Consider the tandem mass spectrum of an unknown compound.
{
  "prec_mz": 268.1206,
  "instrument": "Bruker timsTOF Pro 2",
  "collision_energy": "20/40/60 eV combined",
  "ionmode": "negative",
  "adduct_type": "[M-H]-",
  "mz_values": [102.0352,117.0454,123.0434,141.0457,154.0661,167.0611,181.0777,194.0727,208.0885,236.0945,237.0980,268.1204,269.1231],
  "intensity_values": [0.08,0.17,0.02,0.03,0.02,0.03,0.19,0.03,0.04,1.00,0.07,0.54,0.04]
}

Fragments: 236.0945 C13H10N5-, 194.0727 C12H8N3-, 181.0777 C12H9N2-, 117.0454 C7H5N2-, 102.0352 C7H4N-
Neutral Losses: CH4O (methanol) to 236.0945
Formula: C14H15N5O
Rdbe: 10
Smiles: COC1CN(c2ccc(C#N)cc2)CC1c1c[nH]nn1
